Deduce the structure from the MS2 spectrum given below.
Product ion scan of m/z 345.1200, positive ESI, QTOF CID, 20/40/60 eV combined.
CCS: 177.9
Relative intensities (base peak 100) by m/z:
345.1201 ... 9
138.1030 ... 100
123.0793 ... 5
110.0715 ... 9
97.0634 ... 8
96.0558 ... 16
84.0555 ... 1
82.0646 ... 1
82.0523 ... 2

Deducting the [M+H]+ adduct from the precursor gives 345.1200 - 1.0073 = 344.1127 Da.
Formula: C14H18F2N4O2S, +2.5 ppm, RDBE 7 (one of 80 candidates at 10 ppm).
Product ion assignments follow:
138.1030 C7H12N3+, loss of C7H7F2NO2S
96.0558 C4H6N3+, loss of C10H13F2NO2S
The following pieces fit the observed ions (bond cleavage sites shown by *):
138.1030 *C(c1nnc(C)[nH]1)C(C)C
96.0558 *C(*)c1nnc(C)[nH]1
The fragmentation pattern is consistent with Cc1nnc(C(NS(=O)(=O)c2cc(C)c(F)cc2F)C(C)C)[nH]1, formula C14H18F2N4O2S.
